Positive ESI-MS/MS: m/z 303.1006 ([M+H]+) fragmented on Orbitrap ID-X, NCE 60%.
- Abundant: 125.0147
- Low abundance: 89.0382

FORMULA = C15H15ClN4O
DIAGNOSTIC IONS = 125.0147 = chlorobenzyl
SMILES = CCCc1nnc2c(=O)n(Cc3ccc(Cl)cc3)ccn12
